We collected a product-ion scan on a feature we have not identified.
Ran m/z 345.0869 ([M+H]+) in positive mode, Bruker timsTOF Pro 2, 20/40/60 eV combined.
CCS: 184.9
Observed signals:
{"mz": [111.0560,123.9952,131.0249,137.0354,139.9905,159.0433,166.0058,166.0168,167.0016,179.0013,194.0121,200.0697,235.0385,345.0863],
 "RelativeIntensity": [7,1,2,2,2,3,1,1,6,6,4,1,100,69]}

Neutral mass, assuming [M+H]+: 345.0869 - 1.0073 = 344.0796 Da.
Candidates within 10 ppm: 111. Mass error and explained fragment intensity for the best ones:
C10H10F2N8O4 +0.9 ppm, 100%
C12H16N4O6S +1.7 ppm, 100%
C15H13ClN6O2 +2.2 ppm, 100%
Coverage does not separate C15H13ClN6O2 from C10H10F2N8O4; the formula is C15H13ClN6O2 (+2.2 ppm, RDBE 12).
Peak-by-peak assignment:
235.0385 C10H8ClN4O+, loss of C5H6N2O
111.0560 C5H7N2O+, loss of C10H7ClN4O
With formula C15H13ClN6O2, the structure that explains the spectrum is COc1ccc(C(=O)Nc2ccc(-c3n[nH]c(C)n3)c(Cl)c2)nn1.
